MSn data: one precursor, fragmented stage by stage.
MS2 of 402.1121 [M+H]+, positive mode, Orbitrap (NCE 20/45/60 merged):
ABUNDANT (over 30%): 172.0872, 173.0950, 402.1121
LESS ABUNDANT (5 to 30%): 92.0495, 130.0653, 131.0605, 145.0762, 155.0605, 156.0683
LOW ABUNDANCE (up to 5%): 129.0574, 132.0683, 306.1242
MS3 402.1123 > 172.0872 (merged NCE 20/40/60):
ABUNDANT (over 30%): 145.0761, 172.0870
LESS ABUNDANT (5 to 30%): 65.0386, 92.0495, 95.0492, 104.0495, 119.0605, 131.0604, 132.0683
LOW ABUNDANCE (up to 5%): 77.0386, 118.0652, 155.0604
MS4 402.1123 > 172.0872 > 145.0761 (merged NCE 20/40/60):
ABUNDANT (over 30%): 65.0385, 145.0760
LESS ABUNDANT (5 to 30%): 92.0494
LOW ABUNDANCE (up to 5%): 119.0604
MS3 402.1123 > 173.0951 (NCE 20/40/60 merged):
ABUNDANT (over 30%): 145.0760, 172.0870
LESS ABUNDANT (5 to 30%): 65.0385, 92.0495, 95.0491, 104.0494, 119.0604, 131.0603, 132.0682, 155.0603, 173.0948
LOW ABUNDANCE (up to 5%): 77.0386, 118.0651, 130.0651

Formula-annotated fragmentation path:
C19H20N3O5S+ -(C9H10O5S)-> C10H10N3+ -(CHN)-> C9H9N2+
1. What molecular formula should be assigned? C19H19N3O5S
2. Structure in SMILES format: COC(=O)c1ccc(S(=O)(=O)Nc2cc(C)nn2-c2ccccc2)cc1OC
